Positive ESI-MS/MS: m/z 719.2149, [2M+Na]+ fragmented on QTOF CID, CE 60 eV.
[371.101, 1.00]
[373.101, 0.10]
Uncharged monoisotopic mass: 348.1119. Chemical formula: C15H19F3N2O2S.
